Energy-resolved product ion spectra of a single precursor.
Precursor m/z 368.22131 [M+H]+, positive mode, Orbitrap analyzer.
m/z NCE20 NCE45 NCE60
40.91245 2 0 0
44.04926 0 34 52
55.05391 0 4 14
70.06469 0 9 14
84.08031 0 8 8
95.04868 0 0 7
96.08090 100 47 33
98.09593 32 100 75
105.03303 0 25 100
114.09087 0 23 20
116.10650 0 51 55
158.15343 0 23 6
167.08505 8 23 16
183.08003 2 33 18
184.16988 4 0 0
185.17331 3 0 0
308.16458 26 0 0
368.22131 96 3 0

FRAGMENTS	308.16458 C20H22NO2+, 183.08003 C13H11O+, 167.08505 C13H11+, 116.10650 C6H14NO+, 114.09087 C6H12NO+, 98.09593 C6H12N+, 96.08090 C6H10N+, 70.06469 C4H8N+
FORMULA	C23H29NO3
CLASS	Benzene and substituted derivatives / Diphenylmethanes
SMILES	CCCOC(C(=O)OC1CCN(C)CC1)(c1ccccc1)c1ccccc1
NAME	Propiverine
